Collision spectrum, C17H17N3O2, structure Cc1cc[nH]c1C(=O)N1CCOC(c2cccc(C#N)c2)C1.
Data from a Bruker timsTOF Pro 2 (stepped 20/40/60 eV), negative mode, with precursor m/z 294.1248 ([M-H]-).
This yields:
80.051 ... 31 | 102.035 ... 38 | 124.040 ... 44
144.045 ... 100 | 149.072 ... 18 | 250.099 ... 6
294.126 ... 6
CCS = 172.1
